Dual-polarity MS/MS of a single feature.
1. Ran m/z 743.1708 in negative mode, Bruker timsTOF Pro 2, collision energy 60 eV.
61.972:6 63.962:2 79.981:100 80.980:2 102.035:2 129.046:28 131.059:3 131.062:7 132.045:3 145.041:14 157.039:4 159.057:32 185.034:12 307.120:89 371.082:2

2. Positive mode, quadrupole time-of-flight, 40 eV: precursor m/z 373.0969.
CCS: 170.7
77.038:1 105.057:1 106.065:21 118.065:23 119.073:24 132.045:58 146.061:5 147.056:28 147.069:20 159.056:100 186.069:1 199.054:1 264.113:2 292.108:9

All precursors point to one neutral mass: 372.0890 from 743.1708 as [2M-H]-, 372.0896 from 373.0969 as [M+H]+.
Molecular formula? C17H16N4O4S. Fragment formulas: from the [M+H]+ precursor, 159.056 C9H7N2O+; 147.056 C8H7N2O+; 132.045 C8H6NO+; 119.073 C8H9N+; 118.065 C8H8N+. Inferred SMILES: NS(=O)(=O)Cc1ccc(NC(=O)Cn2ncc(=O)c3ccccc32)cc1.
